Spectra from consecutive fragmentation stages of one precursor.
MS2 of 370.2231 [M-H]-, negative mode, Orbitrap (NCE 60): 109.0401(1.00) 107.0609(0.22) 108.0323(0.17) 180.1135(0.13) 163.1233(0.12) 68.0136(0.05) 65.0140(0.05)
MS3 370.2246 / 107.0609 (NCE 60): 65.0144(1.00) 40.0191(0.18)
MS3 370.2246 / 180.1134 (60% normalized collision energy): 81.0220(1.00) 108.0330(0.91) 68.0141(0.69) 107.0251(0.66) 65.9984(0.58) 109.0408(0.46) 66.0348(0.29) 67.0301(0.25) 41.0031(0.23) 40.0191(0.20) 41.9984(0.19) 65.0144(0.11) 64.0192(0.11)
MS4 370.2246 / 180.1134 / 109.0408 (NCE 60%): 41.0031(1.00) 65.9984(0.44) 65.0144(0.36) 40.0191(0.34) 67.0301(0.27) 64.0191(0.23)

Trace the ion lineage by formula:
C20H28N5O2-, minus C14H21N3O2 gives C6H7N2-
C20H28N5O2-, minus C11H14N2O gives C9H14N3O-, minus C4H9N gives C5H5N2O-
1. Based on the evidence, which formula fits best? C20H29N5O2
2. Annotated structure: CCC(C)n1ncc(C(=O)Nc2ccnc(OCCN(C)C)c2)c1C1CC1
